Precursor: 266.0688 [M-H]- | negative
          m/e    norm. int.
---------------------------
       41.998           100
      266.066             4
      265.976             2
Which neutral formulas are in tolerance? C13H9N5O2 (+1.7 ppm), C13H17NOS2 (+3.4 ppm), C10H13ClF3N3 (+4.0 ppm); 12 CHNOPSFCl formulas within 5 ppm. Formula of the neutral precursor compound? C13H9N5O2. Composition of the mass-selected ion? C13H8N5O2-. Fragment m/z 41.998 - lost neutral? C12H8N4O. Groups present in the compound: amide, benzene ring, pyrimidine. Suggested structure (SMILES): O=C(Nc1ccccc1)c1nc(-c2ccncn2)no1. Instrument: Orbitrap ID-X. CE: 15% (normalized).
